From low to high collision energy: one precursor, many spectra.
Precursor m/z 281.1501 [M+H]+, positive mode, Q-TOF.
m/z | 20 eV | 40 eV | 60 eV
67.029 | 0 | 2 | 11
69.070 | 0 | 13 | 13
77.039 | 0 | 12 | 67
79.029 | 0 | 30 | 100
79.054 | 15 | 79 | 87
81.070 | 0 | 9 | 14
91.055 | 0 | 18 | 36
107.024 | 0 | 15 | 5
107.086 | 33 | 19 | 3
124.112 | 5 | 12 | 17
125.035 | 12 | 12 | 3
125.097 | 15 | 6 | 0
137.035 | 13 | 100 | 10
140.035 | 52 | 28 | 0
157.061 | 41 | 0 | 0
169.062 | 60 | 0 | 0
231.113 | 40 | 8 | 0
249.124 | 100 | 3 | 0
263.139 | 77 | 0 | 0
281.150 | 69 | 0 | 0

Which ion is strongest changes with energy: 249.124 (C13H17N2O3+) at the low end, 79.029 (C4H3N2+) at the high end.
{"fragments": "263.139 C14H19N2O3+; 249.124 C13H17N2O3+; 231.113 C13H15N2O2+; 169.062 C7H9N2O3+; 157.061 C6H9N2O3+; 140.035 C6H6NO3+; 137.035 C6H5N2O2+; 125.097 C8H13O+", "formula": "C14H20N2O4", "smiles": "COCc1nocc1C(=O)N1CCC(O)C12CCCC2"}
